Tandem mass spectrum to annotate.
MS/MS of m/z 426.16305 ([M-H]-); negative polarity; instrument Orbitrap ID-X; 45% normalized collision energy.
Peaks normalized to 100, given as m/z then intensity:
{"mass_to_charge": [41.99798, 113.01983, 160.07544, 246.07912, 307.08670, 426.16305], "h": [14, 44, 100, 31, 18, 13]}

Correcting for [M-H]-, the parent compound comes out at 426.16305 + 1.0073 = 427.1703 Da.
73 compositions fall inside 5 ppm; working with C23H23F2N3O3 (-1.0 ppm; RDBE 13).
Product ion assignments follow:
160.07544 C10H10NO-, loss of C13H12F2N2O2
113.01983 C6H3F2-, loss of C17H19N3O3
41.99798 CNO-, loss of C22H22F2N2O2; cyanate
Top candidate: N-[2-(2,6-DIFLUOROBENZOYL)-3-(PYRROLIDINE-1-CARBONYL)-1,2,3,4-TETRAHYDROISOQUINOLIN-7-YL]ACETAMIDE, C23H23F2N3O3, SMILES CC(=O)Nc1ccc2c(c1)CN(C(=O)c1c(F)cccc1F)C(C(=O)N1CCCC1)C2
